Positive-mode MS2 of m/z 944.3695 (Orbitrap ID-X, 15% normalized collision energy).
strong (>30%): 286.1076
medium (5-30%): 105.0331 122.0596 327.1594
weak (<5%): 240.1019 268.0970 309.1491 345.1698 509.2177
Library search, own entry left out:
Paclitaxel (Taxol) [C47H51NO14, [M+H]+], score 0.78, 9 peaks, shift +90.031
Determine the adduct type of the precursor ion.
[M+H]+
Q: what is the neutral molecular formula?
C50H57NO17
Ring/double-bond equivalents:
23
Classification:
Lipids and lipid-like molecules > Prenol lipids
Which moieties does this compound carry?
ester; amide; ketone; alcohol; glycoside; benzene ring
Compound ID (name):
10-Deacetyl-7-xylosyl Paclitaxel
Identify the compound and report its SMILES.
CC(=O)OC12COC1CC(OC1OCC(O)C(O)C1O)C1(C)C(=O)C(O)C3=C(C)C(OC(=O)C(O)C(NC(=O)c4ccccc4)c4ccccc4)CC(O)(C(OC(=O)c4ccccc4)C21)C3(C)C
Anyone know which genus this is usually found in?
Taxus
